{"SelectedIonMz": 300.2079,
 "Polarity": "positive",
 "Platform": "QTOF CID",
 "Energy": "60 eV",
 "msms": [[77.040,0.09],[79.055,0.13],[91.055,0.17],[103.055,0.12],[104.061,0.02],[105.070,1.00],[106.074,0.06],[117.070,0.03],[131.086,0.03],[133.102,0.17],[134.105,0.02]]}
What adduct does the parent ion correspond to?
[M+H]+
Determine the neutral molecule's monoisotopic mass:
299.1998
What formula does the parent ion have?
C18H26N3O+
Assign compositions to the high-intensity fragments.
133.102 C10H13+, 105.070 C8H9+, 103.055 C8H7+, 91.055 C7H7+, 79.055 C6H7+
Assignment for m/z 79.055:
C6H7+
Which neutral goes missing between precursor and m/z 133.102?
C8H13N3O
Formula:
C18H25N3O
What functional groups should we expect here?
methoxy, tertiary amine, benzene ring, pyrrolidine, imidazole
2D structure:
CCc1ccc(CCN2CC(OC)CC2c2ncc[nH]2)cc1
